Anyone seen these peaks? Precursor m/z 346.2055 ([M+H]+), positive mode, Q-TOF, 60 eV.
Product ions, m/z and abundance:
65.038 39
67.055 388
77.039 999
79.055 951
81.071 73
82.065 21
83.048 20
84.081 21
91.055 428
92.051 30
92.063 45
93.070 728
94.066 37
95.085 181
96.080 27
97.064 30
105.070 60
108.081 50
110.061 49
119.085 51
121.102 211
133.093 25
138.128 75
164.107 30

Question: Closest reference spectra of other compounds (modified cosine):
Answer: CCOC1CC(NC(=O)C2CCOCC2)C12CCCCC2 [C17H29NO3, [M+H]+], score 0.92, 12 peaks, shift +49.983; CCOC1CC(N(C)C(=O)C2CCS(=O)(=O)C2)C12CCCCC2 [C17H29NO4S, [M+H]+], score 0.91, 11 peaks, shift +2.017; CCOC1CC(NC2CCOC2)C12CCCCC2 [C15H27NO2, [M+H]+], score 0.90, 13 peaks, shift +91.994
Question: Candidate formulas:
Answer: C12H26F3N5O3 (-1.6 ppm), C17H31NO4S (+2.4 ppm), C13H30F2N3O3P (-3.1 ppm), C14H29F2NO6 (+5.6 ppm), C20H25F2N3 (-9.9 ppm); 26 CHNOPSFCl formulas within 10 ppm
Question: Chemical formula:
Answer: C17H31NO4S
Question: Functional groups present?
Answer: amide, sulfone
Question: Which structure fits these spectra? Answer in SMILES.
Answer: CCOC1CC(NC(=O)C(C)S(=O)(=O)C(C)C)C12CCCCC2
